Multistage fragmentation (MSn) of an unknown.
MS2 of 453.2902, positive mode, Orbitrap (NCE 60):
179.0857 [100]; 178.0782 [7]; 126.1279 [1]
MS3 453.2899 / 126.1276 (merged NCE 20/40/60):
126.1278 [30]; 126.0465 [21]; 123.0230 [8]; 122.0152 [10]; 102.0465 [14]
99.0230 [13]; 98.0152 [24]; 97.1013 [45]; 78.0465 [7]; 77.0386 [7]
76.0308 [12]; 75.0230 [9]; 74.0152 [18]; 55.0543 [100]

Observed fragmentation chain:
C31H37N2O+, minus C23H21NO gives C8H16N+
adduct: [M+H]+
formula: C31H36N2O
class: Benzenoids / Fluorenes
smiles: Cc1cc(C)c(NC(=O)N(Cc2ccc3c(c2)Cc2ccccc2-3)C2CCCCCC2)c(C)c1
